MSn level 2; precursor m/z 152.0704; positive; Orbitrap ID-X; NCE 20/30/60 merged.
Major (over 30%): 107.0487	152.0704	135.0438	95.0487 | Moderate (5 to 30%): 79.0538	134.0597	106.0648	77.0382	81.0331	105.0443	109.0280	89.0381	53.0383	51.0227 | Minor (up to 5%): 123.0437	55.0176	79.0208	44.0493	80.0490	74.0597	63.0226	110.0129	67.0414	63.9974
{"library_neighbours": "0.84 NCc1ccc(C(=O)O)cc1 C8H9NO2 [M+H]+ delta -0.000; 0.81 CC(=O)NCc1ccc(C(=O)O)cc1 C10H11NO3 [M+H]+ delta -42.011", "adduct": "[M+H-H2O]+", "neutral_mass": "169.0739", "candidate_formulas": "C6H13F2NS (+0.1 ppm), C8H11NO3 (-1.2 ppm)", "formula": "C8H11NO3", "fragments": "135.0438 C8H7O2+; 134.0597 C8H8NO+; 107.0487 C7H7O+; 95.0487 C6H7O+; 79.0538 C6H7+", "smiles": "C(N)C(O)c1ccc(O)c(O)c1", "name": "norepinephrine", "reported_from": "Vicia faba, Portulaca oleracea, Homo sapiens, Portulaca grandiflora"}
